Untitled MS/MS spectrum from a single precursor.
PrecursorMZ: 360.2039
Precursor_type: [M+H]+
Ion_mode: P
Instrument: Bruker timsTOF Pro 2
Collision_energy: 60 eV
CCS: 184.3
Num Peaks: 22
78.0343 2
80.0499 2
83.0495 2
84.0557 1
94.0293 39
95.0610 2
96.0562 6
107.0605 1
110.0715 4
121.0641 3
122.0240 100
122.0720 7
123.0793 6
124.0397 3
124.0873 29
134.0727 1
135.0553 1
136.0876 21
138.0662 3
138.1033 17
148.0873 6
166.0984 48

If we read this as [M+H]+, the neutral should be 360.2039 - 1.0073 = 359.1966 Da.
39 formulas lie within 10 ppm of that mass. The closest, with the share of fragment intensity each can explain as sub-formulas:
C15H26FN5O4 -0.7 ppm, 100%
C16H30N3O4P -2.1 ppm, 100%
C18H25N5O3 +2.5 ppm, 100%
C13H26ClN9O +4.8 ppm, 100%
C12H26N9O2P +5.3 ppm, 100%
Result: C18H25N5O3 (+2.5 ppm, RDBE 9). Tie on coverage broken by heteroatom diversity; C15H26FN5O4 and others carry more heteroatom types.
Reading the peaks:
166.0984 C8H12N3O+, loss of C10H14N2O2
138.1033 C7H12N3+, loss of C11H14N2O3
136.0876 C7H10N3+, loss of C11H16N2O3
124.0873 C6H10N3+, loss of C12H16N2O3
122.0720 C6H8N3+, loss of C12H18N2O3
122.0240 C6H4NO2+, loss of C12H22N4O
94.0293 C5H4NO+, loss of C13H22N4O2
Which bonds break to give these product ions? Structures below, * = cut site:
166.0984 *CC1OCCC1c1nc(C)n[nH]1
124.0873 *CCC(*)c1nc(C)n[nH]1
122.0720 *CCC(*)c1nc(C)n[nH]1
122.0240 *Oc1ncccc1C(*)=O
All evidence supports C18H25N5O3 with the connectivity Cc1n[nH]c(C2CCOC2CN(C)C(=O)c2cccnc2OC(C)C)n1.
